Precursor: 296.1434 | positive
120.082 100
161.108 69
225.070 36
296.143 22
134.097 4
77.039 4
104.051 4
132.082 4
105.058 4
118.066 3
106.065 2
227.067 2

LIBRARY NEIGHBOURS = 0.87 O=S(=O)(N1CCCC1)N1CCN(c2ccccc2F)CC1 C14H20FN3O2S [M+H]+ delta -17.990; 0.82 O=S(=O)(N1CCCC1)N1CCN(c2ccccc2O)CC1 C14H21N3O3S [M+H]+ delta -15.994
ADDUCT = [M+H]+
FORMULA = C14H21N3O2S
FRAGMENTS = 225.070 C10H13N2O2S+; 161.108 C10H13N2+; 134.097 C9H12N+; 132.082 C9H10N+; 120.082 C8H10N+; 105.058 C7H7N+; 104.051 C7H6N+; 77.039 C6H5+
GROUPS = aniline nitrogen; sulfonamide; benzene ring; piperazine; pyrrolidine
SMILES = O=S(=O)(N1CCCC1)N1CCN(c2ccccc2)CC1
INSTRUMENT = Bruker timsTOF Pro 2
COLLISION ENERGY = stepped 20/40/60 eV
CCS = 163.8
